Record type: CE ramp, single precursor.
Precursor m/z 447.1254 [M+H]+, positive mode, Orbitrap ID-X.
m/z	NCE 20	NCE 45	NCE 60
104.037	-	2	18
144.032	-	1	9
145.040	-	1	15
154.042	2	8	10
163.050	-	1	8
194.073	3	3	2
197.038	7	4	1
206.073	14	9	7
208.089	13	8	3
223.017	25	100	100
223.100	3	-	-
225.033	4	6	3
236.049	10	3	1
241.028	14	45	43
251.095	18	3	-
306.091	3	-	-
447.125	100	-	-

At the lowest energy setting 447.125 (C21H24ClN4O3S+) is the base peak; at the highest, 223.017 (C9H7N2O3S+) is.
{"fragments": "251.095 C13H16ClN2O+, 236.049 C10H10N3O2S+, 223.017 C9H7N2O3S+, 208.089 C12H15ClN+, 206.073 C12H13ClN+, 154.042 C8H9ClN+, 145.040 C8H5N2O+", "formula": "C21H23ClN4O3S", "smiles": "Cc1ccc(Cl)cc1N1CCC(CNC(=O)c2nc(S(C)(=O)=O)n3ccccc23)C1"}
